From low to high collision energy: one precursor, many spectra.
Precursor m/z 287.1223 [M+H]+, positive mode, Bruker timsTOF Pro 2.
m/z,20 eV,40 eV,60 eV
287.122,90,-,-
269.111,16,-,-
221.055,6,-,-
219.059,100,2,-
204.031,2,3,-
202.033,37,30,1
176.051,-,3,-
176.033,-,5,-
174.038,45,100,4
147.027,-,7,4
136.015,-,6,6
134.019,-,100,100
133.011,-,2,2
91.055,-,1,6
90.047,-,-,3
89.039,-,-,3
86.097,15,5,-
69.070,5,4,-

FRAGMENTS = 269.111 C16H17N2S+, 219.059 C11H11N2OS+, 202.033 C11H8NOS+, 174.038 C10H8NS+, 86.097 C5H12N+
FORMULA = C16H18N2OS
SMILES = C(C(=O)NCC1(C)CC1)c1nc(-c2ccccc2)cs1
NAME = N-[(1-methylcyclopropyl)methyl]-2-(4-phenyl-1,3-thiazol-2-yl)acetamide
